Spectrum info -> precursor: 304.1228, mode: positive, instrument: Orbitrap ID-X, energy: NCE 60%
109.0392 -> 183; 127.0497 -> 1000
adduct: [M+H]+
candidate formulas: C14H17N5OS (+0.5 ppm), C12H19FN3O3P (+2.4 ppm), C11H18FN5O2S (-3.3 ppm), C12H22N3O2PS (-5.0 ppm); 20 CHNOPSFCl formulas within 5 ppm
formula: C14H17N5OS
rdbe: 9
groups: amide; pyrrolidine; imidazole; thiazole
smiles: Cn1cnc(C(=O)N2CC3CN(c4nccs4)CC3C2)c1
